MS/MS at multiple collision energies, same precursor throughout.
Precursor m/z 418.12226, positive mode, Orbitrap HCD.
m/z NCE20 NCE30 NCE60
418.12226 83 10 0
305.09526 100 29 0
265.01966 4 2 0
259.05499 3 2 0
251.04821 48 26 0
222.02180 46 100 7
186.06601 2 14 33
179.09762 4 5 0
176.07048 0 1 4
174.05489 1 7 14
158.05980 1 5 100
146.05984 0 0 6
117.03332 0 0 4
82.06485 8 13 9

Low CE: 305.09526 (C15H17N2O3S+) most intense. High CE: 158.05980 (C10H8NO+) most intense.
Selected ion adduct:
[M+H]+
Main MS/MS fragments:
305.09526 C15H17N2O3S+, 251.04821 C11H11N2O3S+, 222.02180 C10H8NO3S+, 158.05980 C10H8NO+, 82.06485 C5H8N+
Give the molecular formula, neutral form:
C20H20FN3O4S
SMILES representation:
O=S(=O)(c1ccc(-c2coc(C)n2)cc1)N1CCC(COc2ccc(F)cn2)C1
